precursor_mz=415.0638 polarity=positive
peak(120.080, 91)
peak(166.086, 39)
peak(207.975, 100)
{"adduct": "[M+H]+", "neutral_mass": "414.0579", "formula": "C20H19BrN2O3", "fragments": "207.975 C9H7BrN+, 166.086 C9H12NO2+, 120.080 C8H10N+", "smiles": "O=C(CCn1ccc2cc(Br)ccc21)NC(Cc1ccccc1)C(=O)O", "instrument": "Orbitrap ID-X", "collision_energy": "30% (normalized)"}
